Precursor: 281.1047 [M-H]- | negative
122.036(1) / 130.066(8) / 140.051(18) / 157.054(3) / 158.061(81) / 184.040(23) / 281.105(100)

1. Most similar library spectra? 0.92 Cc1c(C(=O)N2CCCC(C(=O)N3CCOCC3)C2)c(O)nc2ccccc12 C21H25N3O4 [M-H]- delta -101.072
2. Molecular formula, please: C15H14N4O2
3. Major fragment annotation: 184.040 C11H6NO2-; 158.061 C10H8NO-; 140.051 C10H6N-; 130.066 C9H8N-
4. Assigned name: 2-hydroxy-4-methyl-N-(1-methyl-1H-pyrazol-4-yl)quinoline-3-carboxamide
5. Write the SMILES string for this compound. Cc1c(C(=O)Nc2cnn(C)c2)c(O)nc2ccccc12
6. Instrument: Bruker timsTOF Pro 2
7. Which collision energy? stepped 20/40/60 eV
8. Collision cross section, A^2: 166.8
